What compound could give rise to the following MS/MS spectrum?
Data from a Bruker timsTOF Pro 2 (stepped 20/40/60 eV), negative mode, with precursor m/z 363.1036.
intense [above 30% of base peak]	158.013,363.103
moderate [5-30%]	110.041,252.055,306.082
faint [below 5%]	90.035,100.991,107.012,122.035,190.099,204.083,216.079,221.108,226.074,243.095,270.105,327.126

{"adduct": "[M-H]-", "formula": "C17H18ClFN4O2", "smiles": "Cn1ncc(N2CCC(C(=O)Nc3cccc(F)c3)CC2)c(Cl)c1=O"}
